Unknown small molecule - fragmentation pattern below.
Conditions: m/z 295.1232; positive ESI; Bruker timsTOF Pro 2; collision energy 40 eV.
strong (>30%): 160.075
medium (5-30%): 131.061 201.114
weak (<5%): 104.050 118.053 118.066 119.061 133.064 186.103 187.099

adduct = [M+H]+
formula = C13H18N4O2S
groups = aniline nitrogen, sulfonamide, benzene ring
smiles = CCS(=O)(=O)Nc1ccccc1-c1nncn1C(C)C
